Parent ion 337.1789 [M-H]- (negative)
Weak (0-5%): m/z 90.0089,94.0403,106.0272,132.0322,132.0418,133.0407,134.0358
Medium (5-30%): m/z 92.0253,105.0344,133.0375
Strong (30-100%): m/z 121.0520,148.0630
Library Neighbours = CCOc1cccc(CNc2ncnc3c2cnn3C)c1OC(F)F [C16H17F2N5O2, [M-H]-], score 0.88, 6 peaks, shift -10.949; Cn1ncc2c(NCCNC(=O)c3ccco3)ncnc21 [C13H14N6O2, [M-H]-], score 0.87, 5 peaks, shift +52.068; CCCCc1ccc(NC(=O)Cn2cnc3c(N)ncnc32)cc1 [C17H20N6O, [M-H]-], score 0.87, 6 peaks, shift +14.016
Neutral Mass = 338.1855
Candidate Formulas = C18H22N6O (+2.0 ppm), C17H35ClS2 (-2.1 ppm), C14H30N2O5S (-4.0 ppm), C15H28F2N2O2S (+6.6 ppm), C15H26N6OS (-8.0 ppm); 36 CHNOPSFCl formulas within 10 ppm
Formula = C18H22N6O
Fragments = 148.0630 C6H6N5-, 133.0375 C5H3N5-, 132.0322 C5H2N5-, 121.0520 C5H5N4-
Rdbe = 11
Smiles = Cn1ncc2c(NCc3ccccc3CN3CCC(O)C3)ncnc21
Instrument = Bruker timsTOF Pro 2
Collision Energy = 60 eV
Ccs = 180.1
